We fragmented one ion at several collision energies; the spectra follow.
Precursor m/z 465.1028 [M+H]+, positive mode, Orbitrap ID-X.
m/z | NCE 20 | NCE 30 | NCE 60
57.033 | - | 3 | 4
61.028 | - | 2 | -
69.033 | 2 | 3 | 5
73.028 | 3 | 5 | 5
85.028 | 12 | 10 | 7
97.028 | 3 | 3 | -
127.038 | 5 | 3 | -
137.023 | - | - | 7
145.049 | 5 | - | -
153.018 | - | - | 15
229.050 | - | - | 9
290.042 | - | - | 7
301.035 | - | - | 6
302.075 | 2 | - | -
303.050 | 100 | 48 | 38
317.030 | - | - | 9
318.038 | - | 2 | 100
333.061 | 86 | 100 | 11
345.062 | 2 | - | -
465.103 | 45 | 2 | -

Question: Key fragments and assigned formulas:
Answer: 333.061 C16H13O8+; 303.050 C15H11O7+; 153.018 C7H5O4+; 85.028 C4H5O2+
Question: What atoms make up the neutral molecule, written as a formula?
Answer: C21H20O12
Question: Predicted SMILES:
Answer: O=c1c(O)c(-c2ccc(O)c(OC3OC(CO)C(O)C(O)C3O)c2)oc2cc(O)cc(O)c12
Question: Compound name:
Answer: quercetin-3'-glucoside
